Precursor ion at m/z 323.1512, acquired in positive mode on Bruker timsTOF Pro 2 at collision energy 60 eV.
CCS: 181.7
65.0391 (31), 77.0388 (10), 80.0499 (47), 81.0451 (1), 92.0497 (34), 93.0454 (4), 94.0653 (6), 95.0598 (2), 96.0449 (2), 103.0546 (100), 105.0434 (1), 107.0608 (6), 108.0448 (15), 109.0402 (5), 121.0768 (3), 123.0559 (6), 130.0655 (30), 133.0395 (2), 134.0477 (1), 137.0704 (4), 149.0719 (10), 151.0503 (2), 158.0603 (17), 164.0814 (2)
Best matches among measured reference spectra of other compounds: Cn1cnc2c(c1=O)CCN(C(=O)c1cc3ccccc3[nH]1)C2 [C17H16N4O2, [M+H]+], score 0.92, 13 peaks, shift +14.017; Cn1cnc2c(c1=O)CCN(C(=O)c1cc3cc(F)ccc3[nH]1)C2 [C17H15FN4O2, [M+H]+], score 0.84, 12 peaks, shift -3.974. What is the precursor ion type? [M+H]+. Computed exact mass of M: 322.1430. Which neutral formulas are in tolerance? C10H20ClFN8O (+2.0 ppm), C18H18N4O2 (+2.9 ppm), C10H22N6O4S (+5.0 ppm), C15H28ClO3P (-7.9 ppm), C16H28Cl2O2 (-8.4 ppm); 38 CHNOPSFCl formulas within 10 ppm. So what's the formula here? C18H18N4O2. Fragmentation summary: 158.0603 C10H8NO+, 130.0655 C9H8N+, 108.0448 C6H6NO+. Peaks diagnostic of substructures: 77.0388 = phenyl. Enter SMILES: Cc1ccc2cc(C(=O)N3CCc4c(ncn(C)c4=O)C3)[nH]c2c1.
